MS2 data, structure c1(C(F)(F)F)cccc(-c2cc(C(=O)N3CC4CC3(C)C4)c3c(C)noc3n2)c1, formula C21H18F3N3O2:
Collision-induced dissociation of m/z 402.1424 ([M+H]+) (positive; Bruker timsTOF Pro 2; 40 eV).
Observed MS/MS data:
81.0705:21[C6H9+] 220.0379:15 277.0598:34[C14H8F3N2O+] 291.0389:21[C14H6F3N2O2+] 305.0562:26 322.0804:100[C15H11F3N3O2+] 334.0813:14[C16H11F3N3O2+] 346.0814:24[C17H11F3N3O2+]
Collision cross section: 194.3
